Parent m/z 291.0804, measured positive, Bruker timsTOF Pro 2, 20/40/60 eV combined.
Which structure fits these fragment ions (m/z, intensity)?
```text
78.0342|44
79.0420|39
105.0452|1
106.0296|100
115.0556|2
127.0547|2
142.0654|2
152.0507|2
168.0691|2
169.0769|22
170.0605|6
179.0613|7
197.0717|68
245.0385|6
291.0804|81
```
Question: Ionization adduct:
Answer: [M+H]+
Question: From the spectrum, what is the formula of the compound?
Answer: C14H14N2O3S
Question: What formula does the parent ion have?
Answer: C14H15N2O3S+
Question: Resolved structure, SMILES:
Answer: CCS(=O)(=O)c1ccccc1NC(=O)c1cccnc1
